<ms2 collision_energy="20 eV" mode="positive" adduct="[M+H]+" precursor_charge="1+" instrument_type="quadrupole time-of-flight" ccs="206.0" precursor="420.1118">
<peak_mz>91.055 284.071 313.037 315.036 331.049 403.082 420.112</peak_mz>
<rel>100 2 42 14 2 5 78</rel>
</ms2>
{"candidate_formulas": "C23H18ClN3O3 (+2.0 ppm), C13H16ClF2N9O3 (+3.0 ppm), C26H14FN3O2 (-5.9 ppm), C17H23Cl2N3O5 (+7.3 ppm), C11H15ClF5N9O (+8.8 ppm); 209 CHNOPSFCl formulas within 10 ppm", "formula": "C23H18ClN3O3", "fragments": "403.082 C23H16ClN2O3+, 313.037 C16H10ClN2O3+, 91.055 C7H7+", "smiles": "O=C(NCc1ccccc1)c1cccc(OCc2nnc(-c3ccc(Cl)cc3)o2)c1", "name": "N-benzyl-3-{[5-(4-chlorophenyl)-1,3,4-oxadiazol-2-yl]methoxy}benzamide"}
